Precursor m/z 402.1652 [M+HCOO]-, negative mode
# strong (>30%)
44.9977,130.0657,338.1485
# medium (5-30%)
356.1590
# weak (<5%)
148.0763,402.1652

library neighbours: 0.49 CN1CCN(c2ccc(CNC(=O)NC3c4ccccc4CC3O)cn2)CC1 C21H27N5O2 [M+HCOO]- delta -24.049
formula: C17H22F3N3O2
fragments: 356.1590 C17H21F3N3O2-, 338.1485 C17H19F3N3O-, 148.0763 C9H10NO-, 130.0657 C9H8N-
rdbe: 7
groups: alcohol, tertiary amine, urea, benzene ring, pyrrolidine, trifluoromethyl
smiles: O=C(NCC1CCN(CC(F)(F)F)C1)NC1c2ccccc2CC1O
instrument: Orbitrap ID-X
collision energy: NCE 20%
